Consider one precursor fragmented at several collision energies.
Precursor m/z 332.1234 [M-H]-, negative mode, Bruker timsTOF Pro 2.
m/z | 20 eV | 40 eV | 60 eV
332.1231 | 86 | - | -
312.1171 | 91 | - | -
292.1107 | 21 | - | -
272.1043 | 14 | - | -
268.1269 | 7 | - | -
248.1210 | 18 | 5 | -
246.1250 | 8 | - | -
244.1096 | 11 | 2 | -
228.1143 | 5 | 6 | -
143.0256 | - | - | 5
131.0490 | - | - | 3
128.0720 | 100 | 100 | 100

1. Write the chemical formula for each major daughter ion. 312.1171 C14H16F2N3O3-, 292.1107 C14H15FN3O3-, 272.1043 C14H14N3O3-, 244.1096 C13H14N3O2-, 128.0720 C6H10NO2-
2. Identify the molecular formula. C14H18F3N3O3
3. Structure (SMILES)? Cn1ccnc1C(CC(=O)N1CCCCC1C(=O)O)C(F)(F)F
